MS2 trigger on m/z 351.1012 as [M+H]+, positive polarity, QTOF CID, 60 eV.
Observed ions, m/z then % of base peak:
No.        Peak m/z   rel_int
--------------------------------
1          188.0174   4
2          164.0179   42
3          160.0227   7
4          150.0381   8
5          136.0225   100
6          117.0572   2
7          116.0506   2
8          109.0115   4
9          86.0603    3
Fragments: 188.0174 C10H6NOS+; 164.0179 C8H6NOS+; 160.0227 C9H6NS+; 150.0381 C8H8NS+; 136.0225 C7H6NS+
Formula: C16H18N2O5S
Groups: carboxylic acid; amide; lactam; thioether; benzene ring; morpholine
Smiles: O=C(O)CC1CN(C(=O)CC2Sc3ccccc3NC2=O)CCO1
